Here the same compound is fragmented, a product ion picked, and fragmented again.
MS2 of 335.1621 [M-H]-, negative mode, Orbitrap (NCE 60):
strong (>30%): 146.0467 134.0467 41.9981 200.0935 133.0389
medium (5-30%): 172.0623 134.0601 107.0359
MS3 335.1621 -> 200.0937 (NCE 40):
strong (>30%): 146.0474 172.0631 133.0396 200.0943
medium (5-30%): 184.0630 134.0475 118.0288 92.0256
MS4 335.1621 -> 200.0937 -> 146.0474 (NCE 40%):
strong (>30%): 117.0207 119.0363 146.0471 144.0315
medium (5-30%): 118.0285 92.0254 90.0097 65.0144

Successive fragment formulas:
C18H19N6O- -(C8H9NO)-> C10H10N5- -(C4H6)-> C6H4N5-
1. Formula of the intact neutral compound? C18H20N6O
2. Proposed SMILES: c12[nH]cnc1ncnc2N1CCC(NC(=O)c2ccccc2C)CC1
